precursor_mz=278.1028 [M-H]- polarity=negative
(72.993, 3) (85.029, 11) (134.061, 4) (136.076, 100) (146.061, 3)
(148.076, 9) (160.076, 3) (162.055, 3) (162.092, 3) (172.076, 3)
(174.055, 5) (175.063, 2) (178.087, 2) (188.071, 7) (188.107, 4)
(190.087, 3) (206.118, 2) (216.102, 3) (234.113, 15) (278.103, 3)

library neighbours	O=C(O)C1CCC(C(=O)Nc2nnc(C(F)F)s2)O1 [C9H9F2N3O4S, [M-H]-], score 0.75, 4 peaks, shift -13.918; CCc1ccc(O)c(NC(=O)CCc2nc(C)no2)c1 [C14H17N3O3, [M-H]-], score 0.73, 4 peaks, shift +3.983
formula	C14H17NO5
precursor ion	C14H16NO5-
fragments	234.113 C13H16NO3-; 136.076 C8H10NO-; 85.029 C4H5O2-
smiles	Cc1ccc(NC(=O)C2CCC(C(=O)O)O2)c(C)c1O
instrument	Orbitrap ID-X
collision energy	45% (normalized)
